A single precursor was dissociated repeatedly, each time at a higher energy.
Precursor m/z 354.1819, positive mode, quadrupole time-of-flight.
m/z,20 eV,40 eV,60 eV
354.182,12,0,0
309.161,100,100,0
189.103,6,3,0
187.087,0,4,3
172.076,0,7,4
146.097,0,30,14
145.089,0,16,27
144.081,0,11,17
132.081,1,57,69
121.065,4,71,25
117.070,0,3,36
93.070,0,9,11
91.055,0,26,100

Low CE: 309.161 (C19H21N2O2+) most intense. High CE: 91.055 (C7H7+) most intense.
adduct	[M+H]+
fragments	309.161 C19H21N2O2+, 146.097 C10H12N+, 145.089 C10H11N+, 144.081 C10H10N+, 132.081 C9H10N+, 121.065 C8H9O+, 117.070 C9H9+, 93.070 C7H9+
formula	C20H23N3O3
smiles	COc1ccccc1CNC(=O)CN1CCc2ccccc2C1C(N)=O
